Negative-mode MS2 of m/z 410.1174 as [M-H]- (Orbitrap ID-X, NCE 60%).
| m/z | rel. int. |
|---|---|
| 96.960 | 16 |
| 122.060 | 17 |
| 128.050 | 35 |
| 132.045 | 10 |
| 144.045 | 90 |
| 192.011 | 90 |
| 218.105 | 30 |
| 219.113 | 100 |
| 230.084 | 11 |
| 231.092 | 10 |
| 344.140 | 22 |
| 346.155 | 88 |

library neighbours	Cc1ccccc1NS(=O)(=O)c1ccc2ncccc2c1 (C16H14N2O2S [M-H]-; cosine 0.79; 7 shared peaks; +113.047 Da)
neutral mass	411.1253
formula	C21H21N3O4S
groups	amide; aniline nitrogen; sulfonamide; benzene ring; pyridine; morpholine
smiles	O=C(Cc1ccc(NS(=O)(=O)c2cccc3cccnc23)cc1)N1CCOCC1
